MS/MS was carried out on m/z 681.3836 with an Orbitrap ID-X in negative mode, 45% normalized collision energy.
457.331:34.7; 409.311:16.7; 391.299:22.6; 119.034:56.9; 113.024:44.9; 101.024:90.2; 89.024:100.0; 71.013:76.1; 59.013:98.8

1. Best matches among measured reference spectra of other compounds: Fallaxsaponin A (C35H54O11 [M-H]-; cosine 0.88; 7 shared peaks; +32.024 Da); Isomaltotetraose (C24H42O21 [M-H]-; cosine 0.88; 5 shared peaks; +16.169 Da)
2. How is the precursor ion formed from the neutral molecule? [M-H]-
3. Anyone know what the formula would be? C36H58O12
4. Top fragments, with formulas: 119.034 C4H7O4-, 101.024 C4H5O3-, 89.024 C3H5O3-, 71.013 C3H3O2-, 59.013 C2H3O2-
5. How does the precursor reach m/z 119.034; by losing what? C32H50O8
6. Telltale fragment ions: 113.024 = hexuronic-acid or hexose ring fragment, 59.013 = acetate or sugar cross-ring ion
7. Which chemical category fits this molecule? Steroids and steroid derivatives
8. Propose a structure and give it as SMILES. CC1(C)CCC2(C(=O)O)C(O)CC3(C)C(=CCC4C5(C)CC(O)C(OC6OC(CO)C(O)C(O)C6O)C(CO)(CO)C5CCC43C)C2C1
